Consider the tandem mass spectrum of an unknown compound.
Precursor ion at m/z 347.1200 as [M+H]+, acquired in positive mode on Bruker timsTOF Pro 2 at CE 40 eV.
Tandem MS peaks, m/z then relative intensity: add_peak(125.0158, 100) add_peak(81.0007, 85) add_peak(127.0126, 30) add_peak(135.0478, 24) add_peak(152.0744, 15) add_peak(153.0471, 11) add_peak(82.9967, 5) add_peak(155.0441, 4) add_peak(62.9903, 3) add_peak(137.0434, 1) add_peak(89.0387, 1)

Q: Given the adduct [M+H]+, what is the neutral mass? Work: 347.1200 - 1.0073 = 346.1127 Da.
formula_candidates=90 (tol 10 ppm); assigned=C15H23ClN2O3S; error=+2.7 ppm; rdbe=5
Main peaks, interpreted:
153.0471 C9H10Cl+, loss of C6H14N2O3S
152.0744 C5H14NO2S+, loss of C10H10ClNO
135.0478 C5H11O2S+, loss of C10H13ClN2O
125.0158 C7H6Cl+, loss of C8H18N2O3S; chlorobenzyl
81.0007 CH5O2S+, loss of C14H19ClN2O
For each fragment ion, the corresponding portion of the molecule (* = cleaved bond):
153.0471 *C(CC)c1ccc(Cl)cc1
152.0744 *NC(C)CCS(C)(=O)=O
135.0478 *C(C)CCS(C)(=O)=O
125.0158 *C(*)c1ccc(Cl)cc1
The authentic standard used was 1-[1-(4-chlorophenyl)propyl]-3-(4-methanesulfonylbutan-2-yl)urea, C15H23ClN2O3S, SMILES CCC(NC(=O)NC(C)CCS(C)(=O)=O)c1ccc(Cl)cc1.
No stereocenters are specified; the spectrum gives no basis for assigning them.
